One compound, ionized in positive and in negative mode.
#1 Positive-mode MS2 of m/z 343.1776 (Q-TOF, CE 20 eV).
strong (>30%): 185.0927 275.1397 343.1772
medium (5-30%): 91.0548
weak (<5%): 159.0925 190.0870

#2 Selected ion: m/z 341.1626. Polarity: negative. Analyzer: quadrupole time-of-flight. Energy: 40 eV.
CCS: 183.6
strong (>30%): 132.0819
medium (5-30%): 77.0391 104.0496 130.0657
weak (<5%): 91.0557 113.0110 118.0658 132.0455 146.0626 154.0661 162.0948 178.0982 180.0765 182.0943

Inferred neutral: 342.1703 from 343.1776 as [M+H]+; 342.1699 from 341.1626 as [M-H]-
What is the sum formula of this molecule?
C18H22N4O3
For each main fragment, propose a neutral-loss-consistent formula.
from the [M-H]- precursor, 132.0819 C9H10N-, 130.0657 C9H8N-, 104.0496 C7H6N-, 77.0391 C6H5-
Give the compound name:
4-benzyl-5-oxo-N-[3-(1H-pyrazol-1-yl)propyl]morpholine-3-carboxamide
Inferred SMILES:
O=C(NCCCn1cccn1)C1COCC(=O)N1Cc1ccccc1
